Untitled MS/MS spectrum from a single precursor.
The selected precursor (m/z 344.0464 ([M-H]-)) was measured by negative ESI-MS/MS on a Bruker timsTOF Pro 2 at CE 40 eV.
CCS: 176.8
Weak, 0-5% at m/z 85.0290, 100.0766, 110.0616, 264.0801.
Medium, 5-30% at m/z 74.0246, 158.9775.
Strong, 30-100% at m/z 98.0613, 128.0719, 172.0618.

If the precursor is [M-H]-, then M = 344.0464 + 1.0073 = 345.0537 Da.
10 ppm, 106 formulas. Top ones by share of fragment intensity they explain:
C9H14F2N3O7P -0.2 ppm, 98%
C15H17Cl2NO4 +0.6 ppm, 98%
C10H14ClF2N3O6 -0.7 ppm, 98%
C14H17ClNO5P +1.1 ppm, 98%
Equal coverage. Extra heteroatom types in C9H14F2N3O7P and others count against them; C15H17Cl2NO4 stands (+0.6 ppm, RDBE 7).
Product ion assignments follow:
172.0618 C7H10NO4-, loss of C8H6Cl2
158.9775 C7H5Cl2-, loss of C8H11NO4
128.0719 C6H10NO2-, loss of C9H6Cl2O2
98.0613 C5H8NO-, loss of C10H8Cl2O3
74.0246 C2H4NO2-, loss of C13H12Cl2O2; glycinate
Give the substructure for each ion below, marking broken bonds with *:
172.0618 *N(CC(=O)O)C(=O)C1CCOC1
158.9775 *Cc1ccc(Cl)cc1Cl
74.0246 *N(*)CC(=O)O
Assigned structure O=C(O)CN(CCc1ccc(Cl)cc1Cl)C(=O)C1CCOC1; molecular formula C15H17Cl2NO4.
